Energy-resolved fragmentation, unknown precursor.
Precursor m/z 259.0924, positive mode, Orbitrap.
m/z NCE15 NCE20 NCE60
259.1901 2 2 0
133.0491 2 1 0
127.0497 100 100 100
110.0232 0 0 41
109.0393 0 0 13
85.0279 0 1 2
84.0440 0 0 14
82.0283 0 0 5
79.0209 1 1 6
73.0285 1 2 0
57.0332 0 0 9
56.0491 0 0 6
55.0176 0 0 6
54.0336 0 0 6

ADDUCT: [M+H]+
FRAGMENTS: 127.0497 C5H7N2O2+; 110.0232 C5H4NO2+; 109.0393 C5H5N2O+
FORMULA: C10H14N2O6
CLASS: Nucleosides, nucleotides, and analogues / Pyrimidine nucleosides
NP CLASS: Carbohydrates; Nucleosides; Pyrimidine nucleos(t)ides
NAME: 5-Methyluridine
SMILES: Cc1cn(C2OC(CO)C(O)C2O)c(=O)[nH]c1=O
REPORTED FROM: Ctenodiscus crispatus
